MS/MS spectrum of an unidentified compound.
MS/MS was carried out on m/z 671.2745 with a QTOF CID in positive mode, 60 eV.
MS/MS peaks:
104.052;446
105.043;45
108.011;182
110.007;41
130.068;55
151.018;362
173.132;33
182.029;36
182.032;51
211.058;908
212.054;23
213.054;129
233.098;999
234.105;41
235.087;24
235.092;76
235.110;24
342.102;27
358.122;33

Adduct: [2M+H]+
Formula: C13H25N3O3S2
Smiles: O=C(NCCS(=O)(=O)N1CCSCC1)NC1CCCCC1
